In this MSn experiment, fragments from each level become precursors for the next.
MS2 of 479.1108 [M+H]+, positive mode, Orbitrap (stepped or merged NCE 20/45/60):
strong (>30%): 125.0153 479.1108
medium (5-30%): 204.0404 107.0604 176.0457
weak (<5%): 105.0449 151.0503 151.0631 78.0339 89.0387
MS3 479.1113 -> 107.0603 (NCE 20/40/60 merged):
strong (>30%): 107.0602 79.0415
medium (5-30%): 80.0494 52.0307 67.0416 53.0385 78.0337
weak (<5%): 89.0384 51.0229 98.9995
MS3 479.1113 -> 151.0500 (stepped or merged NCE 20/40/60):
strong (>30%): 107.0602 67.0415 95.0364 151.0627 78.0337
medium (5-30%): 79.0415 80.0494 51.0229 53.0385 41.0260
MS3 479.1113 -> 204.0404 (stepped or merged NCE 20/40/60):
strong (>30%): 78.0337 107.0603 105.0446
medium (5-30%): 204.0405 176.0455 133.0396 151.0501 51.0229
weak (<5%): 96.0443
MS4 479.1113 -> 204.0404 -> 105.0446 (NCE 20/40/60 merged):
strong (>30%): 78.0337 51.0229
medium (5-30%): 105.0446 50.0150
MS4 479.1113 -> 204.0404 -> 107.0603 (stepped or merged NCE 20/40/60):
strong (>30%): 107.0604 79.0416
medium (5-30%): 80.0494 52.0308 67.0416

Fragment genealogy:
C24H20ClN4O5+ -(C15H14ClNO2)-> C9H6N3O3+
{"formula": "C24H19ClN4O5", "smiles": "c1cnc2c(=O)n(Cc3ccc(Cl)cc3)c(=O)n(CC(=O)Nc3ccc4c(c3)OCCO4)c2c1"}
